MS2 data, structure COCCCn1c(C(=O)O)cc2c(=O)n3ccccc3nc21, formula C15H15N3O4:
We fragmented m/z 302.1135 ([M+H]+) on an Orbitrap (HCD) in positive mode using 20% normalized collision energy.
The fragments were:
Large [above 30% of base peak]	302.113 / 258.123 / 252.076
Medium [5-30%]	284.103 / 270.087 / 256.108 / 226.097 / 226.061 / 224.082
